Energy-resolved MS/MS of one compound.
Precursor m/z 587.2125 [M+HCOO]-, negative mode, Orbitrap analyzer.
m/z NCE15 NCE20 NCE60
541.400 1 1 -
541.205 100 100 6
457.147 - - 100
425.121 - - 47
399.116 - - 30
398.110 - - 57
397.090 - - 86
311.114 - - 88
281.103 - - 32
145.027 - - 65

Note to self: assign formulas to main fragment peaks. 541.205 C28H28F3N4O4-; 398.110 C24H14F2N3O-; 145.027 C7H4F3-. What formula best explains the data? C28H29F3N4O4. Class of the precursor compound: Organoheterocyclic compounds > Pyridines and derivatives > Bipyridines and oligopyridines. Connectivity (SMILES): Cc1ncc(NC(=O)c2cccc(C(F)(F)F)c2)cc1-c1cnc(OC2CCOCC2)c(N2CCOCC2)c1.
